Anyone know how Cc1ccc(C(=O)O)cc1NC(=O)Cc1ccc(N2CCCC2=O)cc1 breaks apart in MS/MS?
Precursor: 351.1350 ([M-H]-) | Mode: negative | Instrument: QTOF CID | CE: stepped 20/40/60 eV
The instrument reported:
STRONG (above 30% of base peak): 174.092; 351.136
MEDIUM (5-30%): 132.080; 150.055; 176.036; 200.070; 307.148
WEAK (below 5%): 118.066; 132.044
